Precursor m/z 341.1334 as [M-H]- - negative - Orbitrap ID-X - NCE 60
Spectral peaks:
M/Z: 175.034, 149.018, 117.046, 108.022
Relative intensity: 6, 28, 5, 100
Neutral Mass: 342.1402
Precursor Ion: C19H21N2O2S-
Fragments: 175.034 C9H7N2S-, 149.018 C7H5N2S-, 108.022 C6H4O2-
Formula: C19H22N2O2S
Rdbe: 10
Groups: thioether; benzene ring; imidazole
Smiles: CCC(C)Oc1ccc(OCCSc2nc3ccccc3[nH]2)cc1
